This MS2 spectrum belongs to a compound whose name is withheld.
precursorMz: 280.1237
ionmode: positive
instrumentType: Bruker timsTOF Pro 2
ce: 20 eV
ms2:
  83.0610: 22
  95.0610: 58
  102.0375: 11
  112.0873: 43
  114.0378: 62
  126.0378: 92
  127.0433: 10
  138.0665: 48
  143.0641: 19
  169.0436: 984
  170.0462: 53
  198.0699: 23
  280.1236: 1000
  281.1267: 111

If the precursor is [M+H]+, then M = 280.1237 - 1.0073 = 279.1164 Da.
Within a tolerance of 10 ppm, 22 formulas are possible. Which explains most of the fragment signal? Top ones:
C9H18FN5O2S -0.4 ppm, 89%
C10H22N3O2PS -2.2 ppm, 89%
C12H17N5OS +3.7 ppm, 89%
C10H19FN3O3P +5.8 ppm, 79%
C9H15F2N5O3 +7.6 ppm, 79%
Fragment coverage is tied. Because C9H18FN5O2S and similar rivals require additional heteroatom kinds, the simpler C12H17N5OS is chosen (+3.7 ppm; RDBE 7).
Interpretation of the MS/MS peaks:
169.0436 C7H9N2OS+, loss of C5H9N3
138.0665 C6H8N3O+, loss of C6H10N2S
126.0378 C6H8NS+, loss of C6H10N4O
114.0378 C5H8NS+, loss of C7H10N4O
112.0873 C5H10N3+, loss of C7H8N2OS
95.0610 C5H7N2+, loss of C7H11N3OS
Candidate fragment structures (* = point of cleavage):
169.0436 *C(=O)NCc1sc(C)nc1C
138.0665 *C(=O)NCc1cnn(C)c1
126.0378 *Cc1sc(C)nc1C
114.0378 *c1sc(C)nc1C
Identified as 3-[(2,4-dimethyl-1,3-thiazol-5-yl)methyl]-1-[(1-methyl-1H-pyrazol-4-yl)methyl]urea (C12H17N5OS); SMILES: Cc1nc(C)c(CNC(=O)NCc2cnn(C)c2)s1
